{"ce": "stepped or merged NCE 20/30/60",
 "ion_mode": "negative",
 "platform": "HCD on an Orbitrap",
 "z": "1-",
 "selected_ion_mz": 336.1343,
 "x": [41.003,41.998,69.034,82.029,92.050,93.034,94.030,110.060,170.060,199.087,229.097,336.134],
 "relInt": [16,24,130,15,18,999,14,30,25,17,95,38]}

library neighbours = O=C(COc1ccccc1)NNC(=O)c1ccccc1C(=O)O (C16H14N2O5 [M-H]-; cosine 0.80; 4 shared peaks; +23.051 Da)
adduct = [M-H]-
formula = C19H19N3O3
diagnostic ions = 41.998 = cyanate
rdbe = 12
name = 2-(3,5-DIMETHYL-1,2-OXAZOL-4-YL)-N-[(2-PHENOXYPYRIDIN-3-YL)METHYL]ACETAMIDE
smiles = Cc1noc(C)c1CC(=O)NCc1cccnc1Oc1ccccc1
